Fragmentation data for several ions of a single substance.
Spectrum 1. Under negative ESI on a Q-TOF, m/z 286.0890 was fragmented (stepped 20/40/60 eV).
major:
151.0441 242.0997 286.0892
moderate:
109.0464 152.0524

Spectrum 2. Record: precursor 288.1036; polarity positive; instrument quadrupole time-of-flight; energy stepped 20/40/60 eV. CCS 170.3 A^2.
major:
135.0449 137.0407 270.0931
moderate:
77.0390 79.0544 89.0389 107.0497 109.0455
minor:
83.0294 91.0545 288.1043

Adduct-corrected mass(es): 287.0963 from 286.0890 as [M-H]-, 287.0963 from 288.1036 as [M+H]+.
What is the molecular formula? C16H14FNO3. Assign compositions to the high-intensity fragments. from the [M+H]+ precursor, 270.0931 C16H13FNO2+, 137.0407 C8H6FO+, 109.0455 C7H6F+, 107.0497 C7H7O+, 77.0390 C6H5+. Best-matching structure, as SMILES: Cc1ccc(C(=O)NCc2cccc(C(=O)O)c2)cc1F.
